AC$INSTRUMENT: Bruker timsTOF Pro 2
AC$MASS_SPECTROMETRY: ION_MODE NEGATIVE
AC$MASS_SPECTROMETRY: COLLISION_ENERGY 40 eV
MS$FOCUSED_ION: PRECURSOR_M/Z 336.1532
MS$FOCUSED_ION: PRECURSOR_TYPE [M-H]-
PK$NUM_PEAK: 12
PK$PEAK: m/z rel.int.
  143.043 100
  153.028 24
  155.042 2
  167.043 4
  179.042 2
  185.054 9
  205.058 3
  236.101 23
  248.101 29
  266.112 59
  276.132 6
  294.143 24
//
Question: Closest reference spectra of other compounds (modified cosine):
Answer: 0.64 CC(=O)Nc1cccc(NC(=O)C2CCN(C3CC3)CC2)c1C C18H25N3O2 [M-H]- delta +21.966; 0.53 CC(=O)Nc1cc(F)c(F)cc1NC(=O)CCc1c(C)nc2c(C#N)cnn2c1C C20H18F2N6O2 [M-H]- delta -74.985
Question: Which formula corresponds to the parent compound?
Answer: C17H21F2N3O2
Question: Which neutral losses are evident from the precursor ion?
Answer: C2H2O (ketene) to 294.143
Question: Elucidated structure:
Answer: C1CC(C(=O)Nc2cc(F)c(F)cc2NC(C)=O)CCN1C1CC1
